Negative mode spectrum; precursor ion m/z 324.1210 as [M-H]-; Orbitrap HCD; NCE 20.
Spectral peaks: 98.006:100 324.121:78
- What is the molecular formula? C15H23N3OS2
- Major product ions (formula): 98.006 C4H4NS-
- Rings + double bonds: 6
- Putative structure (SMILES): C1CN(C2CCSC2)CCC1CNC(=O)Nc1cccs1
